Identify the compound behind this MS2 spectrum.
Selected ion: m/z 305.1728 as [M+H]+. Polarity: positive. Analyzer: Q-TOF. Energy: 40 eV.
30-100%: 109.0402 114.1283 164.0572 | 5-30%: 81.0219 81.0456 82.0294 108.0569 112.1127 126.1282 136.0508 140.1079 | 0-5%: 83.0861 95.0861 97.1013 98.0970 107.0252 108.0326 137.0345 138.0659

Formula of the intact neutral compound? C14H20N6O2
Best-matching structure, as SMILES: CC1CC(C)CN(C(=O)Cn2nnc3c(cnn3C)c2=O)C1
